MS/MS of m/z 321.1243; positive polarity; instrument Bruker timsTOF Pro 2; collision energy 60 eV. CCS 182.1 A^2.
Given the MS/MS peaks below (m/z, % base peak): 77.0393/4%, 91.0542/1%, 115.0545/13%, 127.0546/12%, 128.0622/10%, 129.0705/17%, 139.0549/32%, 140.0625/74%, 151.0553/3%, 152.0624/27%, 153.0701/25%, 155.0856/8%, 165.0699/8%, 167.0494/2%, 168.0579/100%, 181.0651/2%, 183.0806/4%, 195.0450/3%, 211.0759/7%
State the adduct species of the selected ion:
[M+H]+
Enter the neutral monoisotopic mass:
320.1161
Calculated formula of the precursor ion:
C19H17N2O3+
Which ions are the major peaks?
211.0759 C14H11O2+; 168.0579 C12H8O+; 165.0699 C13H9+; 155.0856 C12H11+; 153.0701 C12H9+; 152.0624 C12H8+; 140.0625 C11H8+; 139.0549 C11H7+
Formula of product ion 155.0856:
C12H11+
Neutral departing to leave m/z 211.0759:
C5H6N2O
Diagnostic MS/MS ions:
77.0393 = phenyl
Candidate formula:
C19H16N2O3
What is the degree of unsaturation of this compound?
13
Which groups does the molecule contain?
amide; phenol; methoxy; benzene ring; pyridine
Deduced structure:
c1ccc(-c2cc(C(=O)Nc3ncccc3O)ccc2OC)cc1
